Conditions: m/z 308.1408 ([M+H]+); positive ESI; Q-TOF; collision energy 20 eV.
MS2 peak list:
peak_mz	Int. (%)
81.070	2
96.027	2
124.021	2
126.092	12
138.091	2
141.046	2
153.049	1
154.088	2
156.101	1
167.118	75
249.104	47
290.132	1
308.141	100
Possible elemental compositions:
C7H20ClF2N7O2 (+0.1 ppm), C15H18FN3O3 (+1.0 ppm), C18H17N3O2 (+4.7 ppm); 32 CHNOPSFCl formulas within 10 ppm
Molecular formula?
C15H18FN3O3
Structure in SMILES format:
CNC(=O)C12CCOCC1CN(C(=O)c1ccc(F)cn1)C2
Substance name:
(3aR,7aR)-2-(5-fluoropyridine-2-carbonyl)-N-methyl-octahydropyrano[3,4-c]pyrrole-7a-carboxamide
